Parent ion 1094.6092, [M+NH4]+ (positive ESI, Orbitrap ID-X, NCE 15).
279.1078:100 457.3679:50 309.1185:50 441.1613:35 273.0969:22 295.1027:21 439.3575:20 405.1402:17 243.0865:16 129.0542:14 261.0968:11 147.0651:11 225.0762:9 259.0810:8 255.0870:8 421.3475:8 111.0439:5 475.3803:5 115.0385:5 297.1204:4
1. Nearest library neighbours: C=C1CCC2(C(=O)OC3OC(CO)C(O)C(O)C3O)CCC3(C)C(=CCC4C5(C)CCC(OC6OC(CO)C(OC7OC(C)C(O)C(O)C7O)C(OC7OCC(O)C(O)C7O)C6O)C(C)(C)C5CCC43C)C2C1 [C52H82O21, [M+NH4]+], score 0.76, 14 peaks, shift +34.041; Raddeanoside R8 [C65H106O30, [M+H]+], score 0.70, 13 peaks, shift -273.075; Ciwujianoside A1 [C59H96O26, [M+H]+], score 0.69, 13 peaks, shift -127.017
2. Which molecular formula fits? C53H88O22
3. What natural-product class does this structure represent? Terpenoids > Triterpenoids > Oleanane triterpenoids
4. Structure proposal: CC1OC(OC2C(OC3COC(OC4CCC5(C)C(CCC6(C)C5CCC57OCC8(CCC(C)(CO)CC85)C(O)CC67C)C4(C)C)C(OC4OC(CO)C(O)C(O)C4O)C3O)OC(CO)C(O)C2O)C(O)C(O)C1O
5. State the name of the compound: ardisicrenoside A
6. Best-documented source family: Primulaceae
